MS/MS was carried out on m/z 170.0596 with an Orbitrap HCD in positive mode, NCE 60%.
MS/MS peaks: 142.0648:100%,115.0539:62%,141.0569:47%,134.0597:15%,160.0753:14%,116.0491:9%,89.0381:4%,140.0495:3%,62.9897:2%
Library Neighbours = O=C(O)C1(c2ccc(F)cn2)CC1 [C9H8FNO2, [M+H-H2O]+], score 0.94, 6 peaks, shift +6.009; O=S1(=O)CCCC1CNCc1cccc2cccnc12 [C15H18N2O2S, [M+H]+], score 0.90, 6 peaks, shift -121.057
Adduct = [M+H-H2O]+
Candidate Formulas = C6H10ClN5 (+2.2 ppm), C11H9NO2 (-2.4 ppm), C6H9F4NO (+4.6 ppm)
Formula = C11H9NO2
Fragments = 142.0648 C10H8N+; 141.0569 C10H7N+; 140.0495 C10H6N+
Smiles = O=C(O)Cc1cccc2cccnc12
Name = Quinolin-8-yl-acetic acid
